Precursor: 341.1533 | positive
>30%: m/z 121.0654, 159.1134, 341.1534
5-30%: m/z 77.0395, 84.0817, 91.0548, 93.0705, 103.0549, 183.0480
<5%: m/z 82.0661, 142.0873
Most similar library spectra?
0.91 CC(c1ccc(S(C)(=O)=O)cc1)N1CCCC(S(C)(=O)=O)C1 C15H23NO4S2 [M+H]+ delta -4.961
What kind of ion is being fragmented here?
[M+H]+
Give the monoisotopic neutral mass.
340.1457
Candidate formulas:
C16H24N2O4S (+1.0 ppm), C16H25ClN4S (-8.3 ppm), C13H28N2O4S2 (-8.9 ppm), C11H22F2N6O2S (-9.6 ppm); 57 CHNOPSFCl formulas within 10 ppm
Identify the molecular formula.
C16H24N2O4S
Determine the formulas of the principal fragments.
183.0480 C9H11O2S+, 159.1134 C7H15N2O2+, 103.0549 C8H7+, 91.0548 C7H7+, 84.0817 C5H10N+
Functional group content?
amide; sulfone; alcohol; tertiary amine; benzene ring; piperidine
SMILES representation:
CC(c1ccc(S(C)(=O)=O)cc1)N1CCC(NC(=O)CO)CC1
Which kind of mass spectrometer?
Bruker timsTOF Pro 2
CE:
20/40/60 eV combined
CCS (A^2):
186.0
